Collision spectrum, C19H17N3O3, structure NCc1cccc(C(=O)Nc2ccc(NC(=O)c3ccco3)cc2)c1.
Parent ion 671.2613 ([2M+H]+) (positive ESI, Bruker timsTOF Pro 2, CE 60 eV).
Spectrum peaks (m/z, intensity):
**dominant [over 30%]** 319.1085
**intermediate [5 to 30%]** 185.0597 / 208.0750 / 251.0828 / 301.0953
**minor [up to 5%]** 81.0338 / 91.0559 / 95.0141 / 223.0872
